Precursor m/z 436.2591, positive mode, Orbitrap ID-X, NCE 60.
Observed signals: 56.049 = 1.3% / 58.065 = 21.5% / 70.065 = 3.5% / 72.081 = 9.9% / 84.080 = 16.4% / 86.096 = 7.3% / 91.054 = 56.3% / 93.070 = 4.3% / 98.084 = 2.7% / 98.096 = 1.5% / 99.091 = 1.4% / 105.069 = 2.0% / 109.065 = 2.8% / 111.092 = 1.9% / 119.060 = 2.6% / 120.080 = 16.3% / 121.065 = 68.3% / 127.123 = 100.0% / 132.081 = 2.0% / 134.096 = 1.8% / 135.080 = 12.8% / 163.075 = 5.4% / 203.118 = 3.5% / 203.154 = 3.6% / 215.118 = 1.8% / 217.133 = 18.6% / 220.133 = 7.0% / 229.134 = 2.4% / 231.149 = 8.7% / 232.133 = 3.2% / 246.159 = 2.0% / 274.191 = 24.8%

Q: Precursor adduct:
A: [M+H]+
Q: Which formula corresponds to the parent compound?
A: C26H33N3O3
Q: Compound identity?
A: 1-BENZYL-3-{4-[3-(2-METHOXYPHENYL)PROPANOYL]-1,4-DIAZEPAN-1-YL}PYRROLIDIN-2-ONE
Q: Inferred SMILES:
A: COc1ccccc1CCC(=O)N1CCCN(C2CCN(Cc3ccccc3)C2=O)CC1
